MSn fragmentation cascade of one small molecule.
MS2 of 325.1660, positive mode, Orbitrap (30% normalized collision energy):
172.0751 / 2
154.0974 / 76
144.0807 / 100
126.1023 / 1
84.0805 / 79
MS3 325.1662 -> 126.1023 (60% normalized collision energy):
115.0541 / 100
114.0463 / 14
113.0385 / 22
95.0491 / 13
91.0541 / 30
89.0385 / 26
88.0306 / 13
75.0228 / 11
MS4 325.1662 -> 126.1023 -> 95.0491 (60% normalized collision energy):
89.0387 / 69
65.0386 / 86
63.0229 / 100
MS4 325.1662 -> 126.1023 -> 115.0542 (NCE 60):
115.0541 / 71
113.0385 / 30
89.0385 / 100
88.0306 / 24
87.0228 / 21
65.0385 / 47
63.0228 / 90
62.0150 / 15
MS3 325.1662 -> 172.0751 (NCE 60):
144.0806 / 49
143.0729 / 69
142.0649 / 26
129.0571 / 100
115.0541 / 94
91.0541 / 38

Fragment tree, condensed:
C18H21N4O2+ -(C12H9NO2)-> C6H12N3+
C18H21N4O2+ -(C7H11N3O)-> C11H10NO+
1. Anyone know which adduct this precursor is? [M+H]+
2. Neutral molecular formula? C18H20N4O2
3. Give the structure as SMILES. c1(CC(=O)N2CCCCC2c2ncon2)c[nH]c2c(C)cccc12
